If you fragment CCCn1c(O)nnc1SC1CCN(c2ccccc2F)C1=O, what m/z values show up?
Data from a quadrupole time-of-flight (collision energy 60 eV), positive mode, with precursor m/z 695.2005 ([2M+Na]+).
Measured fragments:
mz = 359.0949 200.0452 210.0349 202.0626
Abundance = 100 7 3 3
ion = [C15H17FN4NaO2S+] - - -
Collision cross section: 252.0
